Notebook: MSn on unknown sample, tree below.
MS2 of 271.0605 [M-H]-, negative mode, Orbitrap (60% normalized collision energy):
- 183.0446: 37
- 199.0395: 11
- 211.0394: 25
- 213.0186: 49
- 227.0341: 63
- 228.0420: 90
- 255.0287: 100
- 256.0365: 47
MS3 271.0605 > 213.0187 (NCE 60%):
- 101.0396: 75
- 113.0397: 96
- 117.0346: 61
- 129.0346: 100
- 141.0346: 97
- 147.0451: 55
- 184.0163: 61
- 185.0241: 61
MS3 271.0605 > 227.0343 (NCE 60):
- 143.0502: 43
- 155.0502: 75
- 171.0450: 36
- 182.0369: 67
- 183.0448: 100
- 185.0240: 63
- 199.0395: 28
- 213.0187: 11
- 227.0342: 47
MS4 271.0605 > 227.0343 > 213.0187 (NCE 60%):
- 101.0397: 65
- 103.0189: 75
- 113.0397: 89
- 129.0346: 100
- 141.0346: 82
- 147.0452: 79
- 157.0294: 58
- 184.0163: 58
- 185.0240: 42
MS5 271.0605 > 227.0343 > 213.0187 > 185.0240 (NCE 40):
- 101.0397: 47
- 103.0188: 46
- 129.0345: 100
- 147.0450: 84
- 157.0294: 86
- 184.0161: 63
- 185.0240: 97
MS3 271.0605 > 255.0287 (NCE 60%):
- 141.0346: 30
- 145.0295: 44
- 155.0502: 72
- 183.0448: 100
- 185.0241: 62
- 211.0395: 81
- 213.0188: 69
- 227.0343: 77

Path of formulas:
C15H11O5- -(C3H6O)-> C12H5O4-
C15H11O5- -(C2H4O)-> C13H7O4- -(CH2)-> C12H5O4- -(CO)-> C11H5O3-
C15H11O5- -(CH4)-> C14H7O5-
1. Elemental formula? C15H12O5
2. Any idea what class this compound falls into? Coumarins and derivatives
3. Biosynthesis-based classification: Shikimates and Phenylpropanoids / Coumarins
4. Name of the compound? Alternariol monomethyl ether
5. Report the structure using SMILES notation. COc1cc(O)c2c(=O)oc3cc(O)cc(C)c3c2c1
6. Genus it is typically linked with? Alternaria
